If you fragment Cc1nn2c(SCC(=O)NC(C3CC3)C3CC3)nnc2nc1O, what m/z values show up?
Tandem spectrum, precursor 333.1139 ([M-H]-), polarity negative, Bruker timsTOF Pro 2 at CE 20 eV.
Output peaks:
139.979 2
150.042 23
180.983 13
181.006 27
222.009 3
292.088 100
333.114 66
Ion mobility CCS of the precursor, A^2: 255.6
